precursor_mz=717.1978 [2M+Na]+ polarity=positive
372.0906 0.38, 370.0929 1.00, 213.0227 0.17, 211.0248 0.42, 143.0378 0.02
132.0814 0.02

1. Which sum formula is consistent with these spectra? C17H18ClN3O3
2. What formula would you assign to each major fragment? 370.0929 C17H18ClN3NaO3+
3. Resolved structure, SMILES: c1cccc2c1CCN(C(=O)Cn1nc(C)c(Cl)c1C)C2C(=O)O
4. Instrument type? Bruker timsTOF Pro 2
5. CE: 20/40/60 eV combined
6. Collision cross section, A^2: 257.3
